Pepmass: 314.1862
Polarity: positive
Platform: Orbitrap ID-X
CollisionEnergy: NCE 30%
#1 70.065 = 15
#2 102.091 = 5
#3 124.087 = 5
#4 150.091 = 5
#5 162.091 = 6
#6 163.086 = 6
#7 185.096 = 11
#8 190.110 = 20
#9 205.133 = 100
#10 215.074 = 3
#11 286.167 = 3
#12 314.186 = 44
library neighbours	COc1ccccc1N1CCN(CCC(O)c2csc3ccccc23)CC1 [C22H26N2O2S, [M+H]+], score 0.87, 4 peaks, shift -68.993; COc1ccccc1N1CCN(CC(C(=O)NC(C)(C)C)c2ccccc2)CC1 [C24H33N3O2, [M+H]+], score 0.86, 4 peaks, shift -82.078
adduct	[M+H]+
formula	C18H23N3O2
name	4-(2-METHOXYETHYL)-1-(3-PHENYL-1H-PYRAZOLE-5-CARBONYL)PIPERIDINE
smiles	COCCC1CCN(C(=O)c2cc(-c3ccccc3)n[nH]2)CC1
